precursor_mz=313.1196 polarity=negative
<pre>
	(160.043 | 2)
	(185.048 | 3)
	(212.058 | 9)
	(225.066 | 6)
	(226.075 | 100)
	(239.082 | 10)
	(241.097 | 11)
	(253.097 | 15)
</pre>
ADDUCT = [M-H]-
CANDIDATE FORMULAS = C17H18N2O4 (+0.7 ppm), C10H18N8O2S (-1.5 ppm), C18H19FN2S (+5.0 ppm), C10H23FN4O2S2 (+7.1 ppm), C14H28Cl2OS (+9.8 ppm); 50 CHNOPSFCl formulas within 10 ppm
FORMULA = C17H18N2O4
FRAGMENTS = 253.097 C15H13N2O2-; 241.097 C14H13N2O2-; 226.075 C13H10N2O2-
SMILES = COc1ccc(C=Cc2ncc(C(=O)O)c(C(C)C)n2)cc1O
INSTRUMENT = Bruker timsTOF Pro 2
COLLISION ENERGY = 40 eV
CCS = 190.0
